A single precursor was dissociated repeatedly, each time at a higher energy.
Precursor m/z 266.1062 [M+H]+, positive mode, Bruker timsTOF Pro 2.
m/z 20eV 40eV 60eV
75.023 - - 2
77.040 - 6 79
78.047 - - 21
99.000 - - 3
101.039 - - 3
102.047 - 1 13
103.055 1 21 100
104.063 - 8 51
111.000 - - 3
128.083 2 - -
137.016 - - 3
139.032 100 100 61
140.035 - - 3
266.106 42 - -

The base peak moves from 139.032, C8H8Cl+, at the lowest energy to 103.055, C8H7+, at the highest.
Question: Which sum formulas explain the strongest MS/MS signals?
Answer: 139.032 C8H8Cl+; 104.063 C8H8+; 103.055 C8H7+; 102.047 C8H6+; 77.040 C6H5+
Question: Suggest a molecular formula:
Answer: C13H16ClN3O
Question: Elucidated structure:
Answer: Cc1ccc(Cl)cc1CNc1nnc(C(C)C)o1
